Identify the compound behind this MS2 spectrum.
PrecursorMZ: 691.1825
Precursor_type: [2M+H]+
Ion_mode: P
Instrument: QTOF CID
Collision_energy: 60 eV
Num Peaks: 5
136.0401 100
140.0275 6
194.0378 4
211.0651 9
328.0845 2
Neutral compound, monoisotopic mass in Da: 345.0880. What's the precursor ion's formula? C34H33Cl2N6O6+. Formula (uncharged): C17H16ClN3O3. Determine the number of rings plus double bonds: 11. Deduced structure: Cc1cc(=O)[nH]cc1C(=O)NC1CCN(c2ccccc2Cl)C1=O. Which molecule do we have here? N-[1-(2-chlorophenyl)-2-oxopyrrolidin-3-yl]-4-methyl-6-oxo-1,6-dihydropyridine-3-carboxamide.
